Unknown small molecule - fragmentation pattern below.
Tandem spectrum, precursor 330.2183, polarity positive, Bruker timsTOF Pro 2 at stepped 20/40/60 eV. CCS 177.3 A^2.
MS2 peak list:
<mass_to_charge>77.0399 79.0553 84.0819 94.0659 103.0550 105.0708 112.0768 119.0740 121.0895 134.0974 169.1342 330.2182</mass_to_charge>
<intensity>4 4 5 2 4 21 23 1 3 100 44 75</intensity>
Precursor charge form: [M+H]+. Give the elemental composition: C19H27N3O2. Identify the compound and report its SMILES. Cc1cccc(C)c1NCC(=O)N1CCC(C(=O)NC2CC2)CC1.
